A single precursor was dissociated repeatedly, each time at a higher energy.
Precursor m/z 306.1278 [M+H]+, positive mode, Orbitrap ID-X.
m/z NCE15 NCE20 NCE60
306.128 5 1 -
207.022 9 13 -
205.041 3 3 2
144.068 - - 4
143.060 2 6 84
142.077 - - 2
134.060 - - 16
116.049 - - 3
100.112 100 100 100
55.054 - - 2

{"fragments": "207.022 C9H7N2O2S+; 143.060 C9H7N2+; 100.112 C6H14N+", "formula": "C15H19N3O2S", "smiles": "n1cccc2cccc(NS(=O)(=O)N3CCC(C)CC3)c12"}
